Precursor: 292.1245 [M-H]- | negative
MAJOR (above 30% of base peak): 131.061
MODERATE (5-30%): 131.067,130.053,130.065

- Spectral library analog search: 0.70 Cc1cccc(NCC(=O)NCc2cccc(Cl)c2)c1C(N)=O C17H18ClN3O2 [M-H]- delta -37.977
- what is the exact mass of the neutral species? 293.1310
- Possible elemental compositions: C13H25ClNO2P (+2.2 ppm), C13H19N5OS (+2.5 ppm), C12H24ClN3OS (-3.7 ppm), C10H17F2N5O3 (+6.2 ppm); 22 CHNOPSFCl formulas within 10 ppm
- Provide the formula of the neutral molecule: C13H19N5OS
- Write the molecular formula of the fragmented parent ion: C13H18N5OS-
- Suggested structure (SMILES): CSCC(CCO)Nc1nnnn1-c1ccc(C)cc1
- Instrument: Bruker timsTOF Pro 2
- Energy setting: 60 eV
- Collision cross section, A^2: 170.2
